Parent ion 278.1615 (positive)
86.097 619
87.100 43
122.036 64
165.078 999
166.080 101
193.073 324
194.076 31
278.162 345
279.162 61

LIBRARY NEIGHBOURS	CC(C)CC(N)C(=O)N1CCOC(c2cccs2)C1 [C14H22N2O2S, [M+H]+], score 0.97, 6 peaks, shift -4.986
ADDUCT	[M+H]+
CANDIDATE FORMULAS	C13H19N5O2 (+1.3 ppm), C10H20FN5O3 (-2.9 ppm), C8H20ClN9 (+4.3 ppm); 8 CHNOPSFCl formulas within 10 ppm
FORMULA	C13H19N5O2
FRAGMENTS	193.073 C8H9N4O2+; 165.078 C7H9N4O+; 86.097 C5H12N+
NEUTRAL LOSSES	C5H11N (piperidine) to 193.073
SMILES	CC(NC(=O)c1nccnc1N)C(=O)N1CCCCC1
INSTRUMENT	Bruker timsTOF Pro 2
COLLISION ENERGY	20 eV
CCS	174.2
